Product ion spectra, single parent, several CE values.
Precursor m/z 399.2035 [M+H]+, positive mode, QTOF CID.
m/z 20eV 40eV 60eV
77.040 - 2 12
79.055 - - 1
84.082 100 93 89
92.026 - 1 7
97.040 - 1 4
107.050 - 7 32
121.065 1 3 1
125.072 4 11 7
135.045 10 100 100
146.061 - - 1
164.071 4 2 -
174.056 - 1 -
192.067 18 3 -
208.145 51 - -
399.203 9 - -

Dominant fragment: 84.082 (C5H10N+) at low energy, 135.045 (C8H7O2+) at high energy.
Exercise: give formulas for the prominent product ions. 208.145 C11H18N3O+; 192.067 C10H10NO3+; 135.045 C8H7O2+; 125.072 C6H9N2O+; 107.050 C7H7O+; 84.082 C5H10N+; 77.040 C6H5+. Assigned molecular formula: C21H26N4O4. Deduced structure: COc1cccc(C(=O)NCC(=O)N2CCCCC2c2nnc(C3CCC3)o2)c1. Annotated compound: N-{2-[2-(5-cyclobutyl-1,3,4-oxadiazol-2-yl)piperidin-1-yl]-2-oxoethyl}-3-methoxybenzamide.
